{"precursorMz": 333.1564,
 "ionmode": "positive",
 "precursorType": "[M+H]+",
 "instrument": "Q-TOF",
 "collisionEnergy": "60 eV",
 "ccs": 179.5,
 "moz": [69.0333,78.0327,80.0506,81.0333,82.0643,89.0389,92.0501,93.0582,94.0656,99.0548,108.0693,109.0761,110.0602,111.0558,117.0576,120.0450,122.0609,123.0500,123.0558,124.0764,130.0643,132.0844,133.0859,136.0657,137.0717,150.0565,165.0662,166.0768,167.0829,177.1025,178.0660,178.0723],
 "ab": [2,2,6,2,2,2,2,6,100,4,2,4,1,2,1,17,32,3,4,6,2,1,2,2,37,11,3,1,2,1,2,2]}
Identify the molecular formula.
C16H20N4O4
2D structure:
Cc1nc(C2CC2)oc1C(=O)NC1COCC1Oc1cnn(C)c1
